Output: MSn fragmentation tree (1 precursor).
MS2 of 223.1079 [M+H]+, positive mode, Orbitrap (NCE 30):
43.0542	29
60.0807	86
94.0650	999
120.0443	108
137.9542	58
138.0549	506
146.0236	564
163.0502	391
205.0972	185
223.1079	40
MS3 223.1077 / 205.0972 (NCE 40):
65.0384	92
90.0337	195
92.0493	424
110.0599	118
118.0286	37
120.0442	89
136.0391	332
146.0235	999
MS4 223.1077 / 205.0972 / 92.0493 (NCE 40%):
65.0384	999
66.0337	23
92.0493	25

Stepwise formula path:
C11H15N2O3+, minus H2O gives C11H13N2O2+, minus C5H7NO2 gives C6H6N+
Formula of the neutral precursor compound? C11H14N2O3. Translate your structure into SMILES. CC(C)NC(=O)Nc1cccc(C(=O)O)c1.
